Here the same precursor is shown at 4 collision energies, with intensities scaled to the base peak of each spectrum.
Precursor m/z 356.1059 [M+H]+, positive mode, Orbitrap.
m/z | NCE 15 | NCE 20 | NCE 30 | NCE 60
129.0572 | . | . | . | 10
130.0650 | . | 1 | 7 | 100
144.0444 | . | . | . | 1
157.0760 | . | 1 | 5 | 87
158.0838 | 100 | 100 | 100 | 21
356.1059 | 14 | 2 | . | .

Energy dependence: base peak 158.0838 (C10H10N2+) at low CE -> 130.0650 (C9H8N+) at high CE.
Propose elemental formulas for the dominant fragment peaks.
158.0838 C10H10N2+; 157.0760 C10H9N2+; 130.0650 C9H8N+; 129.0572 C9H7N+
What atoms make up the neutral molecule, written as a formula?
C18H17N3O3S
Putative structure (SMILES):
CNC(=O)c1ccc(S(=O)(=O)N(C)c2cccc3cccnc23)cc1
